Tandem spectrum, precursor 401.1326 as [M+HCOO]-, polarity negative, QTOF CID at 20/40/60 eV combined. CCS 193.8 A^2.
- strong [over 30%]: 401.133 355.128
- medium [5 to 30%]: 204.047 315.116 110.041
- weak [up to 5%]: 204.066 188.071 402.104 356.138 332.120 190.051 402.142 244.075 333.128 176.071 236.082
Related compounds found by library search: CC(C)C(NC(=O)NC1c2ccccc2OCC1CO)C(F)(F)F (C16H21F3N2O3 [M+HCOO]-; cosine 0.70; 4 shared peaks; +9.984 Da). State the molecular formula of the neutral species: C17H19F3N2O3. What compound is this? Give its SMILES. O=C(C1CC(=O)N(c2ccccc2F)C1)N1CCC(O)(C(F)F)CC1.
